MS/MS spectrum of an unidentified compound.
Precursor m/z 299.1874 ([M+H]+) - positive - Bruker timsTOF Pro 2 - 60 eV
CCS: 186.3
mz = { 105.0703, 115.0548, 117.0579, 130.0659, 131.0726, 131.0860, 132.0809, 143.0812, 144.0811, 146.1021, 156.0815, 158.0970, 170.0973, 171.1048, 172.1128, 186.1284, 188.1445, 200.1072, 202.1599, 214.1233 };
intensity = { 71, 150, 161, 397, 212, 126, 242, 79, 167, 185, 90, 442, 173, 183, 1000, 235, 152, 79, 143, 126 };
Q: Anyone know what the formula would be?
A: C17H22N4O
Q: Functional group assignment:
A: amide; benzene ring
Q: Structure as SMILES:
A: CC(C)(C)c1ccc2c(c1)CN(C(=O)Cn1ccnn1)CC2
